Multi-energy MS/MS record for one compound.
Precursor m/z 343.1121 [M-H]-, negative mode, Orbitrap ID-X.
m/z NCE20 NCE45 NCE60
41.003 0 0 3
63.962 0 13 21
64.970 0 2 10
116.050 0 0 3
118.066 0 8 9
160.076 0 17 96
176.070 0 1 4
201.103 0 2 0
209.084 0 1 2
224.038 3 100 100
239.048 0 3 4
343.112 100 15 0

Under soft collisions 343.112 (C18H19N2O3S-) leads; under hard collisions 224.038 (C10H10NO3S-) leads.
{"fragments": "224.038 C10H10NO3S-; 160.076 C10H10NO-; 63.962 O2S-", "formula": "C18H20N2O3S", "name": "1-acetyl-N-(1-phenylethyl)-5-indolinesulfonamide", "smiles": "CC(=O)N1CCc2cc(S(=O)(=O)NC(C)c3ccccc3)ccc21"}
